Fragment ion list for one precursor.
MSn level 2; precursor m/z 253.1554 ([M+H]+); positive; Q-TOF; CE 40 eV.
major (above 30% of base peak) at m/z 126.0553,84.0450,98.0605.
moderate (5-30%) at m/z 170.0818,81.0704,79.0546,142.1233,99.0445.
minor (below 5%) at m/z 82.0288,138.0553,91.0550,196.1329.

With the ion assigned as [M+H]+, the free molecule has mass 253.1554 - 1.0073 = 252.1481.
Q: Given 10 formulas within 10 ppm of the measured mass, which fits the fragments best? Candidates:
C13H20N2O3 +2.9 ppm, 100%
C11H22F2N2S +3.8 ppm, 13%
C8H21ClN6O +6.3 ppm, 54%
C11H17FN6 -6.9 ppm, 20%
C7H21N6O2P +7.0 ppm, 51%
C13H20N2O3 explains the most fragment signal, so it is taken as the formula (+2.9 ppm, 5 rings plus double bonds).
Fragment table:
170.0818 C8H12NO3+, loss of C5H9N
142.1233 C8H16NO+, loss of C5H5NO2
126.0553 C6H8NO2+, loss of C7H13NO
99.0445 C5H7O2+, loss of C8H14N2O
98.0605 C5H8NO+, loss of C8H13NO2
84.0450 C4H6NO+, loss of C9H15NO2
82.0288 C4H4NO+, loss of C9H17NO2
81.0704 C6H9+, loss of C7H12N2O3
79.0546 C6H7+, loss of C7H14N2O3
The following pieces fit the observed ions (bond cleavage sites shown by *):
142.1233 *N1CCOCC1C1CCC1
84.0450 *C1CNC(=O)C1
82.0288 *C1CNC(=O)C1
81.0704 *CC(*)C1CCC1
Hence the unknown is O=C1CC(C(=O)N2CCOCC2C2CCC2)CN1, corresponding to C13H20N2O3.
